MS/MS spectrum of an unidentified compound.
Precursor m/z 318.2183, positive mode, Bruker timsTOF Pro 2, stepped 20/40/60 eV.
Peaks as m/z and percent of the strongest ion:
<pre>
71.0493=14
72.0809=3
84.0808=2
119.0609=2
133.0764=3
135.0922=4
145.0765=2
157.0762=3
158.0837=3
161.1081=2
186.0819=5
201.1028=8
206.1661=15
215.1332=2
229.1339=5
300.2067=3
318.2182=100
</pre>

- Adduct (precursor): [M+H]+
- Which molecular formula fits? C18H27N3O2
- Top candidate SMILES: CCN1CCN(c2ccccc2NC(=O)CC2CCCO2)CC1
